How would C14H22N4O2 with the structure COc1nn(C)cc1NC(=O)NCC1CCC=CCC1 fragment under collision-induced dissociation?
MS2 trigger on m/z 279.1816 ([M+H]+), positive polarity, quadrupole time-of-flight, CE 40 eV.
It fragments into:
(67.054, 0.132) = C5H7+
(69.045, 0.087) = C3H5N2+
(79.054, 0.107) = C6H7+
(81.070, 0.304) = C6H9+
(87.056, 0.102) = C3H7N2O+
(95.024, 0.086) = C4H3N2O+
(96.056, 0.547) = C4H6N3+
(107.086, 0.098) = C8H11+
(109.102, 0.689) = C8H13+
(113.059, 0.720)
(122.035, 0.052) = C5H4N3O+
(126.067, 0.610) = C5H8N3O+
(126.128, 0.082) = C8H16N+
(128.082, 0.595) = C5H10N3O+
(139.038, 0.501) = C5H5N3O2+
(154.062, 1.000) = C6H8N3O2+
Ion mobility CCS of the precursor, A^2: 171.8
